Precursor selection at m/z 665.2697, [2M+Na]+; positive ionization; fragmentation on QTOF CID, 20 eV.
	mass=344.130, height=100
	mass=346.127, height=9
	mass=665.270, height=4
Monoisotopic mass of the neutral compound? 321.1399. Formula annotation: C17H23NO3S. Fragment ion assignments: 344.130 C17H23NNaO3S+.
